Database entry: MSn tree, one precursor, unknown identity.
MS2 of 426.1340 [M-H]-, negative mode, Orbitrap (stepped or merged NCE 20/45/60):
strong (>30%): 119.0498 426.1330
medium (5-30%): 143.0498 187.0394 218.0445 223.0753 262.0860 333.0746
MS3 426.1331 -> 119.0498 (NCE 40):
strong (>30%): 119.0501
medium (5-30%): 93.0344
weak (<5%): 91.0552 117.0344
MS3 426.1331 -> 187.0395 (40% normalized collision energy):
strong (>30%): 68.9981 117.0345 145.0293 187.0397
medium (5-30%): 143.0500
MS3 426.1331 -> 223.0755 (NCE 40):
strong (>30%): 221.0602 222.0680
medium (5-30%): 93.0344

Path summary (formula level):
C26H20NO5- -(C18H13NO4)-> C8H7O-
C26H20NO5- -(C15H13NO2)-> C11H7O3-
Composition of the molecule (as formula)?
C26H21NO5
Tentative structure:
O=C(C=Cc1ccc(O)cc1)C(C(=O)C=Cc1ccc(O)cc1)C(=O)Nc1ccccc1
Proper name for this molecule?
CMC2.24
